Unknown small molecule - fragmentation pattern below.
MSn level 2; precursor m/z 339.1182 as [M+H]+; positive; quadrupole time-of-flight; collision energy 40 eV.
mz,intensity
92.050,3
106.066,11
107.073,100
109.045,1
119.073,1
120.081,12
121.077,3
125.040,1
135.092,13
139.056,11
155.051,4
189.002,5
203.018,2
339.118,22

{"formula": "C16H19FN2O3S", "smiles": "COc1ccc(S(=O)(=O)NCCc2ccc(C)nc2)c(C)c1F"}
